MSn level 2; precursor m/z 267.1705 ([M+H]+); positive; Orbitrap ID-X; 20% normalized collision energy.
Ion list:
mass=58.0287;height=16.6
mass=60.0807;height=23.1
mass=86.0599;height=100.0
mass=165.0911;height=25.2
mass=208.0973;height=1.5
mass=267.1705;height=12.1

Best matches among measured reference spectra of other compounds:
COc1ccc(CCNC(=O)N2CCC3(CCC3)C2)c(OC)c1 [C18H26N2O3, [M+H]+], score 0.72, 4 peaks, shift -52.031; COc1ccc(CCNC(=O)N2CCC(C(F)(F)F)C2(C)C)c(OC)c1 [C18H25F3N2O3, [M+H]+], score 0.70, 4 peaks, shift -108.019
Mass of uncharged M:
266.1630
Empirical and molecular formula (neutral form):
C14H22N2O3
Major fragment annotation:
165.0911 C10H13O2+; 86.0599 C4H8NO+; 60.0807 C3H10N+; 58.0287 C2H4NO+
Substructures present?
methoxy, urea, benzene ring
Structure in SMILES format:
CCN(C)C(=O)NCCc1ccc(OC)c(OC)c1
